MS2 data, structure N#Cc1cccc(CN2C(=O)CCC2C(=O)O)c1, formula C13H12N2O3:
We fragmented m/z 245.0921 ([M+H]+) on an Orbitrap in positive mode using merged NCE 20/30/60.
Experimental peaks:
{84.044 (56) "C4H6NO+", 89.038 (269) "C7H5+", 114.055 (27) "C5H8NO2+", 116.049 (1000) "C8H6N+", 134.060 (22) "C8H8NO+", 245.092 (315) "C13H13N2O3+"}
